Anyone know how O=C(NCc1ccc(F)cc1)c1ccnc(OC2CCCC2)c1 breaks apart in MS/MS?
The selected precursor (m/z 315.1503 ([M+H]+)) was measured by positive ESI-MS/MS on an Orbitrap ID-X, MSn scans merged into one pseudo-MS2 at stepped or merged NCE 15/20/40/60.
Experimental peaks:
strong (>30%): 109.045 [C7H6F+] 247.088 [C13H12FN2O2+]
medium (5-30%): 57.013 78.034 [C5H4N+] 83.029 95.036 [C5H5NO+] 96.044 [C5H6NO+] 124.055 [C7H7FN+] 151.050 [C7H7N2O2+]
weak (<5%): 51.023 [C4H3+] 59.029 63.023 [C5H3+] 122.023 [C6H4NO2+] 124.039 [C6H6NO2+] 139.050 [C6H7N2O2+]
